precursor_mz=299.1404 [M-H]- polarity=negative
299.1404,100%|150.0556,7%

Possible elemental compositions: C17H20N2O3 (+0.9 ppm), C15H22F2N2S (+1.7 ppm), C12H23F3N2OS (-2.1 ppm), C14H24ClF3O (+3.0 ppm), C14H27ClF2S (-4.4 ppm); 16 CHNOPSFCl formulas within 5 ppm. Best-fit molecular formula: C17H20N2O3. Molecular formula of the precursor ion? C17H19N2O3-. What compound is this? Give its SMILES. CCCOc1ccc(CNC(=O)c2cccnc2)cc1OC. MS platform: Orbitrap ID-X. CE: 20% (normalized).
